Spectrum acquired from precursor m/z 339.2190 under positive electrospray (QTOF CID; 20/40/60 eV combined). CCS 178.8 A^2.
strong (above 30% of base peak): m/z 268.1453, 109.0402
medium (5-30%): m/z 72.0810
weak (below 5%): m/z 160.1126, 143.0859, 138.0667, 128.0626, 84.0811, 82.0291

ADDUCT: [M+H]+
FORMULA: C20H26N4O
GROUPS: amide, tertiary amine, benzene ring, piperidine, pyrrolidine, pyrazole
SMILES: Cc1[nH]ncc1C(=O)N1CCC(c2ccccc2)(N2CCCC2)CC1
NAME: 1-(5-methyl-1H-pyrazole-4-carbonyl)-4-phenyl-4-(pyrrolidin-1-yl)piperidine
